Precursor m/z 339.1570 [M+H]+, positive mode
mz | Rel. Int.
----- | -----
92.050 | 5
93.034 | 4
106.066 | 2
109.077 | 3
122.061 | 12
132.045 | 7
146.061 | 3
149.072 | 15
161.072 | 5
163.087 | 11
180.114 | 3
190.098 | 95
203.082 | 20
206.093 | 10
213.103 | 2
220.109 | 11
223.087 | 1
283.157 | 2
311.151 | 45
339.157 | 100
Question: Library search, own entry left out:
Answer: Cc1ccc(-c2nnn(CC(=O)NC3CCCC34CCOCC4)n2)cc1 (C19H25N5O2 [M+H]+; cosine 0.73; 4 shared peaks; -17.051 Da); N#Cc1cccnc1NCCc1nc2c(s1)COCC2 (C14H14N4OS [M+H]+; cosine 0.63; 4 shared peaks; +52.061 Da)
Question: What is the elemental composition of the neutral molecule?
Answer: C17H18N6O2
Question: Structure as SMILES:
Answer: O=C(CCNC(=O)Cn1nnc2ccccc21)NCc1cccnc1
Question: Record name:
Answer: 3-[2-(1H-1,2,3-benzotriazol-1-yl)acetamido]-N-[(pyridin-3-yl)methyl]propanamide
Question: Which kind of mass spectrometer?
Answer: Bruker timsTOF Pro 2
Question: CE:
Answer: 20 eV
Question: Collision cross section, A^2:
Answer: 175.4
